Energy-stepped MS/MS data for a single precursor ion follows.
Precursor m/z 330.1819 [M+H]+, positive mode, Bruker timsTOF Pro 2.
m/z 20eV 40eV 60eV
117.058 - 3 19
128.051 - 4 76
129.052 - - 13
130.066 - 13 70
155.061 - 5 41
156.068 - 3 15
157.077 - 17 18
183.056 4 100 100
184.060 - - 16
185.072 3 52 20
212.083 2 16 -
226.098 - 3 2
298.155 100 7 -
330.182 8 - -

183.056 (C11H7N2O+) becomes the base peak at high energy, while 298.155 (C17H20N3O2+) holds that role at low energy.
Formula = C18H23N3O3
Smiles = c1ccccc1-n1ncc(C(=O)N2CC(C)(OCC)C2)c1COC
